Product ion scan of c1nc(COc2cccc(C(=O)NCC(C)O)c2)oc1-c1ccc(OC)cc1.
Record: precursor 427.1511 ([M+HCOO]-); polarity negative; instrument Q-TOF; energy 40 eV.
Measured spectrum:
148.0405 : 53 (C8H6NO2-), 159.0323 : 25 (C9H5NO2-), 161.0481 : 13 (C9H7NO2-), 176.0710 : 18 (C10H10NO2-), 194.0829 : 100 (C10H12NO3-), 205.0742 : 15
218.0829 : 13, 220.0981 : 79
